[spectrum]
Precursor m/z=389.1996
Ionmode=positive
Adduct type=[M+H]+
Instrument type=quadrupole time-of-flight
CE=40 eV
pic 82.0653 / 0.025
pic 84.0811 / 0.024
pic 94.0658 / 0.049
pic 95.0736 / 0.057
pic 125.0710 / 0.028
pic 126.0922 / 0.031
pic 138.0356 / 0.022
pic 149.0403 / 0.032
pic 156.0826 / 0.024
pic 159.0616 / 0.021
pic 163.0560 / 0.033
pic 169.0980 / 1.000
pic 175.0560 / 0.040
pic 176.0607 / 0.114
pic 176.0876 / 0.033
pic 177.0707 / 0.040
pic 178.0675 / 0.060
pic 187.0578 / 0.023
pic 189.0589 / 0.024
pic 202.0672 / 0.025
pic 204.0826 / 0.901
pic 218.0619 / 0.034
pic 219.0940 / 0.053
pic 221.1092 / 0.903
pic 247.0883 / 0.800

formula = C20H25FN4O3
smiles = CN1CCC(CNC(=O)N2CCC(c3noc4cc(F)ccc34)CC2)CC1=O
